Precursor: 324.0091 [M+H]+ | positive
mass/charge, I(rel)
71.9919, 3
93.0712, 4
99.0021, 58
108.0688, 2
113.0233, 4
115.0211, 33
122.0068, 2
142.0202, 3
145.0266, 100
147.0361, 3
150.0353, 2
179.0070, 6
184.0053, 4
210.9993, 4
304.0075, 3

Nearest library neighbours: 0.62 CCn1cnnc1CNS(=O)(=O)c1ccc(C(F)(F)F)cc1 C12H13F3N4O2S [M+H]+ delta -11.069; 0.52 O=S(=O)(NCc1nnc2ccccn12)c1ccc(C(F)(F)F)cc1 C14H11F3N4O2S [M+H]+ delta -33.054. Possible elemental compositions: C11H12F2NO2PS2 (+1.0 ppm), C10H8F3N3O2S2 (+2.5 ppm), C12H6F5NO2S (-6.6 ppm), C11H9Cl2F2N3O2 (-6.7 ppm); 80 CHNOPSFCl formulas within 10 ppm. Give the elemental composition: C10H8F3N3O2S2. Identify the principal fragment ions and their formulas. 145.0266 C7H4F3+, 115.0211 C5H7OS+. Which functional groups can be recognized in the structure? sulfonamide; benzene ring; trifluoromethyl. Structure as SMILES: Cc1nnc(NS(=O)(=O)c2ccccc2C(F)(F)F)s1. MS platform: Bruker timsTOF Pro 2. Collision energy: 40 eV. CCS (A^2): 224.9.
